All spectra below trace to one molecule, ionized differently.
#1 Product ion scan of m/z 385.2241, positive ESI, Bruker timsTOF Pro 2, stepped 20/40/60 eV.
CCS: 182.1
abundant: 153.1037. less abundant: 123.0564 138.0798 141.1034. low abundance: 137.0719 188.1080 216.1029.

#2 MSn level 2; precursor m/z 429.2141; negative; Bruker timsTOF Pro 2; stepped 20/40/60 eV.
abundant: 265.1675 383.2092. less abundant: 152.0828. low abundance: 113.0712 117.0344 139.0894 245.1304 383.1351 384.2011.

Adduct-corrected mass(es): 384.2168 from 385.2241 as [M+H]+, 384.2159 from 429.2141 as [M+HCOO]-.
Q: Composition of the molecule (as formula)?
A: C21H28N4O3
Q: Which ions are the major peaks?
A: from the [M+HCOO]- precursor, 383.2092 C21H27N4O3-, 265.1675 C13H21N4O2-, 152.0828 C7H10N3O-
Q: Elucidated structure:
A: CCc1nn(C)c(OC)c1CNC(=O)C1CCCN1C(=O)Cc1ccccc1
Q: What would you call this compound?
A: N-[(3-ethyl-5-methoxy-1-methyl-1H-pyrazol-4-yl)methyl]-1-(2-phenylacetyl)pyrrolidine-2-carboxamide
